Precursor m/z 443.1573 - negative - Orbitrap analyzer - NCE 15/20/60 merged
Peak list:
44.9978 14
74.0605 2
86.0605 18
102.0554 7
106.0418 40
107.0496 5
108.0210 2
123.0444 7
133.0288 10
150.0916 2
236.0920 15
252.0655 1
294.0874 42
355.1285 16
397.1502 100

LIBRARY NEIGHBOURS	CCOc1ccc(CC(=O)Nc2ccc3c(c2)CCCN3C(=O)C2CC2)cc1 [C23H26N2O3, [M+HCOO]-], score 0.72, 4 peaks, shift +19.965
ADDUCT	[M+HCOO]-
NEUTRAL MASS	398.1590
CANDIDATE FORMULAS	C20H22N4O5 (+0.2 ppm), C9H26F3N8O2PS (+0.5 ppm), C11H24F2N10S2 (-1.0 ppm), C14H23N8O4P (+2.8 ppm), C16H29F2N2O3PS (-3.4 ppm); 59 CHNOPSFCl formulas within 5 ppm
FORMULA	C20H22N4O5
PRECURSOR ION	C21H23N4O7-
FRAGMENTS	397.1502 C20H21N4O5-; 294.0874 C16H12N3O3-; 236.0920 C12H14NO4-; 86.0605 C4H8NO-; 44.9978 CHO2-
NEUTRAL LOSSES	CH2O2 (formic acid from the adduct) to 397.1502
SMILES	O(CC(=O)N(C)C)C(=O)Cc1ccc(OC(=O)c2ccc(N=C(N)N)cc2)cc1
NAME	Camostat Mesilate
